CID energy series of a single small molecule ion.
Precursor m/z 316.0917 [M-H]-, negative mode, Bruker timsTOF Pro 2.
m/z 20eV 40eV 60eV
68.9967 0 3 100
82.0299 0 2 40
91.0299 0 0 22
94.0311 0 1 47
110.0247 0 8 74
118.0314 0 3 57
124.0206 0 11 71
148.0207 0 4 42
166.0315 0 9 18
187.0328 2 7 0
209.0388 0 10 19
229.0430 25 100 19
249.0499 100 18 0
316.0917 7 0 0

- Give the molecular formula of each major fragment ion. 124.0206 C6H3FNO-; 110.0247 C5H4NO2-; 91.0299 C5H3N2-; 82.0299 C4H4NO-; 68.9967 CF3-
- What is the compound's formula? C13H14F3N3O3
- Best-matching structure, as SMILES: O=C(NC1CCN(CC(F)(F)F)C1=O)c1conc1C1CC1
